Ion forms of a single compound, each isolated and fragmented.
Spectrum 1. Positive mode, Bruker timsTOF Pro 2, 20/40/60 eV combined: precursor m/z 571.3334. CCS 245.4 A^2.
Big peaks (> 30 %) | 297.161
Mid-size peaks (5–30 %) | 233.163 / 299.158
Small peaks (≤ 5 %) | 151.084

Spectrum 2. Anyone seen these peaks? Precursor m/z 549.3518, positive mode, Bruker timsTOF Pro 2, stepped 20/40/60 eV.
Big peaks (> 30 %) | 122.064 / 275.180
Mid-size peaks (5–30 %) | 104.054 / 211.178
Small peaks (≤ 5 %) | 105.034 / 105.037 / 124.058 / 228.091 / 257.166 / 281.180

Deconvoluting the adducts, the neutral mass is 274.1721 from 571.3334 as [2M+Na]+; 274.1723 from 549.3518 as [2M+H]+.
Question: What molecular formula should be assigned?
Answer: C13H26N2O2S
Question: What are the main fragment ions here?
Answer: from the [2M+H]+ precursor, 211.178 C12H23N2O+, 122.064 C4H12NOS+, 105.037 C4H9OS+, 104.054 C4H10NS+
Question: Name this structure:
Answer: 1-(2-cyclohexylethyl)-3-(1-methanesulfinylpropan-2-yl)urea
Question: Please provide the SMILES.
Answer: C1CCCC(CCNC(=O)NC(C)CS(C)=O)C1
